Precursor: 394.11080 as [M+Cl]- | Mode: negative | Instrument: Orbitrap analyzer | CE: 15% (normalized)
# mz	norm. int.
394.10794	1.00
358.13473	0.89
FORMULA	C17H21N5O2S
NEUTRAL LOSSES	ClH (hydrogen chloride) to 358.13473
SMILES	Cc1cc2c(NC(C)c3cccc(S(=O)(=O)N(C)C)c3)nccn2n1
